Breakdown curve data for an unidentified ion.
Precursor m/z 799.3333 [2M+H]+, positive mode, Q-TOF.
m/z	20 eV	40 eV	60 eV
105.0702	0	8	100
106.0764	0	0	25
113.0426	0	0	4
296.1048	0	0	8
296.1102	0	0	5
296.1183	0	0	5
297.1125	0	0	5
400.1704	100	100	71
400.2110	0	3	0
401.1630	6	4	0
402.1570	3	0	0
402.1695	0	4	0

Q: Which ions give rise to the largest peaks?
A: 105.0702 C8H9+
Q: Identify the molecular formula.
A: C21H25N3O3S
Q: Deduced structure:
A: O=C(Nc1ccc(OCCc2ccccc2)nc1)N1CCC2CCC(C1)S2=O
